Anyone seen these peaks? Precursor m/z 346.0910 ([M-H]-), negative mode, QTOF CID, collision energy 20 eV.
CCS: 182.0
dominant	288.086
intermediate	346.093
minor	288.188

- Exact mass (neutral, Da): 347.0981
- Candidate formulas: C15H16F3NO5 (+0.6 ppm), C13H15F6NO3 (+7.7 ppm), C10H23ClN3O6P (-8.7 ppm); 87 CHNOPSFCl formulas within 10 ppm
- Top-ranked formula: C15H16F3NO5
- Precursor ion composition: C15H15F3NO5-
- Predicted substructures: carboxylic acid; amide; benzene ring; morpholine; trifluoromethyl
- Identity: 2-{4-[2-methyl-6-(trifluoromethyl)morpholine-4-carbonyl]phenoxy}acetic acid
- Annotated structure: CC1CN(C(=O)c2ccc(OCC(=O)O)cc2)CC(C(F)(F)F)O1
